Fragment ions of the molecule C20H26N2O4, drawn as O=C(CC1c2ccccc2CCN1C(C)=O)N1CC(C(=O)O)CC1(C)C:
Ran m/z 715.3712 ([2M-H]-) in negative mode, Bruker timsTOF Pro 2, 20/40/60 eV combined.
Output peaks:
msms = [(715.373, 32), (357.184, 999), (313.192, 47), (271.184, 32), (254.155, 28), (188.109, 25), (142.087, 267)]
Collision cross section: 262.5
